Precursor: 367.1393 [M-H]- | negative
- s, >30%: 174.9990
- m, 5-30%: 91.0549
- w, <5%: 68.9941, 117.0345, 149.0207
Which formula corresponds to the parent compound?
C17H19F3N4O2
Write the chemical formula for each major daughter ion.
117.0345 C8H5O-, 91.0549 C7H7-, 68.9941 CF3-
Inferred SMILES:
Cn1cc(NC(=O)N2CCOC(Cc3ccccc3)C2)c(C(F)(F)F)n1
Can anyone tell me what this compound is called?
2-benzyl-N-[1-methyl-3-(trifluoromethyl)-1H-pyrazol-4-yl]morpholine-4-carboxamide
Instrument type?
Bruker timsTOF Pro 2
CE:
60 eV
CCS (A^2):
188.2
